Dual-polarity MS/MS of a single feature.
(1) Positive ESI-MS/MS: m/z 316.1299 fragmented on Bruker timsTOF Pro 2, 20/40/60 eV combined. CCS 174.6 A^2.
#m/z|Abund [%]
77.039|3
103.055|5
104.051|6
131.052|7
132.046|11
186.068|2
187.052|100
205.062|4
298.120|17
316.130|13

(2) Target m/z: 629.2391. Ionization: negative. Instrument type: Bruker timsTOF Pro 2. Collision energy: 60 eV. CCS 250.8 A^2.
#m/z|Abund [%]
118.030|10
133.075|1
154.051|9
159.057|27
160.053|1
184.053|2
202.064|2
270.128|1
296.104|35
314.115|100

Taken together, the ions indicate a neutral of 315.1226 from 316.1299 as [M+H]+, 315.1232 from 629.2391 as [2M-H]-.
FORMULA: C16H17N3O4
FRAGMENTS: from the [M+H]+ precursor, 298.120 C16H16N3O3+; 205.062 C10H9N2O3+; 187.052 C10H7N2O2+; 104.051 C7H6N+
SMILES: O=C(NC1CCC(C(=O)O)C1)c1cc(-c2ccccc2O)[nH]n1
